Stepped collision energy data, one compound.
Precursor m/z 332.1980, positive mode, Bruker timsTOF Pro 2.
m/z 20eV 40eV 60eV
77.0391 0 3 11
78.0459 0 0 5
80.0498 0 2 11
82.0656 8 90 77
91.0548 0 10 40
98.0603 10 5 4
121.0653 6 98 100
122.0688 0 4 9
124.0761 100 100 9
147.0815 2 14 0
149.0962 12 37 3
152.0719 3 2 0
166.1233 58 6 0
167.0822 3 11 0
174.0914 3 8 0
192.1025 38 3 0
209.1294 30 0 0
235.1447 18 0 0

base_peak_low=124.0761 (C7H10NO+); base_peak_high=121.0653 (C8H9O+)
1. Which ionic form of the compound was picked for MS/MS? [M+H]+
2. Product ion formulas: 235.1447 C13H19N2O2+, 209.1294 C11H17N2O2+, 192.1025 C11H14NO2+, 167.0822 C8H11N2O2+, 166.1233 C10H16NO+, 149.0962 C10H13O+, 147.0815 C10H11O+, 124.0761 C7H10NO+
3. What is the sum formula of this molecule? C18H25N3O3
4. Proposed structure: COc1cccc(CCCNC(=O)NC(C)c2c(C)noc2C)c1
